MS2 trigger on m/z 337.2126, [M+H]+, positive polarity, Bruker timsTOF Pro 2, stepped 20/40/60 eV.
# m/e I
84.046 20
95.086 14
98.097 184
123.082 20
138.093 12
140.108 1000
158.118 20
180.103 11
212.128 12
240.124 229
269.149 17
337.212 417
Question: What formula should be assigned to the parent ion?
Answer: C18H29N2O4+
Question: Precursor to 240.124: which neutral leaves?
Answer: C6H11N
Question: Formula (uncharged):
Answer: C18H28N2O4
Question: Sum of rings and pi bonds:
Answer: 6
Question: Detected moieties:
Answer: carboxylic acid; amide; lactam; piperidine
Question: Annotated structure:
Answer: O=C(O)CCC1CCCCN1C(=O)C1CC(=O)N(C2CCCC2)C1
